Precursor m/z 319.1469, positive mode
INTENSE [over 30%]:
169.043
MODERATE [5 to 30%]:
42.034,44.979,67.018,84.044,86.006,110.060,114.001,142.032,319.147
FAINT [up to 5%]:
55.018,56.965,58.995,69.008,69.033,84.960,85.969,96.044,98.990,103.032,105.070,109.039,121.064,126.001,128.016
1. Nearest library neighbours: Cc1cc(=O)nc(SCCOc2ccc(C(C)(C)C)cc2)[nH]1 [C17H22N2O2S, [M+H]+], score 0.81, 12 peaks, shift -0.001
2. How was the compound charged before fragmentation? [M+H]+
3. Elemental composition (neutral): C17H22N2O2S
4. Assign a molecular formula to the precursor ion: C17H23N2O2S+
5. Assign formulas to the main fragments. 169.043 C7H9N2OS+, 58.995 C2H3S+, 44.979 CHS+
6. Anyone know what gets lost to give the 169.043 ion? C10H14O
7. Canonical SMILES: Cc1ccc(C(C)C)c(OCCSc2nc(=O)cc(C)[nH]2)c1
8. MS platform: Orbitrap ID-X, MSn scans merged into one pseudo-MS2
9. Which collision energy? stepped or merged NCE 20/30/40/60
